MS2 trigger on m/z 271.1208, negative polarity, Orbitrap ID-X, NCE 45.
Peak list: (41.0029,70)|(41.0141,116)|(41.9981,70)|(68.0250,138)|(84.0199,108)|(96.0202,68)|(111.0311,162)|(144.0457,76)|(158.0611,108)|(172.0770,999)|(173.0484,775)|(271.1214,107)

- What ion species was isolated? [M-H]-
- Predicted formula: C14H16N4O2
- Suggested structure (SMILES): COc1ccc(C2CCN(C(=O)c3cn[nH]n3)C2)cc1
- Name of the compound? 4-[3-(4-methoxyphenyl)pyrrolidine-1-carbonyl]-1H-1,2,3-triazole
